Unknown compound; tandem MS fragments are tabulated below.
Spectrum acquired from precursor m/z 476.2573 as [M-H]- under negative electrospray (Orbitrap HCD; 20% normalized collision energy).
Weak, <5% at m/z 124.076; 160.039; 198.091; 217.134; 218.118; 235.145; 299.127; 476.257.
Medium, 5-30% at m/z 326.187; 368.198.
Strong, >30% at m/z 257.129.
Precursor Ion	C28H34N3O4-
Formula	C28H35N3O4
Groups	amide, methoxy, benzene ring, piperidine
Smiles	COc1ccc(C(=O)N(C2CCCC2)C2(C(=O)NCc3ccccc3)CCN(C(C)=O)CC2)cc1
Name	1-ACETYL-N-BENZYL-4-(N-CYCLOPENTYL4-METHOXYBENZAMIDO)PIPERIDINE-4-CARBOXAMIDE
